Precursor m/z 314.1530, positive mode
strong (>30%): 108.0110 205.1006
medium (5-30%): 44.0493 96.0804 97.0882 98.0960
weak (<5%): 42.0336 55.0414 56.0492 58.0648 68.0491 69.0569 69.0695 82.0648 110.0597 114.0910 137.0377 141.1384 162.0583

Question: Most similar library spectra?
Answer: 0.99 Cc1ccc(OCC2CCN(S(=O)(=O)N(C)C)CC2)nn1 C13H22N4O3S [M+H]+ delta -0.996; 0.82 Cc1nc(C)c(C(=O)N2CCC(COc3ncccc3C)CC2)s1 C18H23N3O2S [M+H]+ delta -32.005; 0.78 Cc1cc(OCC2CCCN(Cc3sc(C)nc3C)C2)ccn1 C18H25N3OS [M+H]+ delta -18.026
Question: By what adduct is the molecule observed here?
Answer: [M+H]+
Question: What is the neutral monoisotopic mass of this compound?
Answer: 313.1460
Question: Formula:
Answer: C14H23N3O3S
Question: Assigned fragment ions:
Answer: 205.1006 C8H17N2O2S+; 137.0377 C3H9N2O2S+; 108.0110 C2H6NO2S+; 98.0960 C6H12N+; 97.0882 C6H11N+; 96.0804 C6H10N+; 69.0695 C5H9+; 44.0493 C2H6N+
Question: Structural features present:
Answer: sulfonamide; pyridine; piperidine
Question: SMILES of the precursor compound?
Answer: Cc1cccnc1OCC1CCN(S(=O)(=O)N(C)C)CC1
Question: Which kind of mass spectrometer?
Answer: Orbitrap ID-X
Question: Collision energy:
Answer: NCE 60%
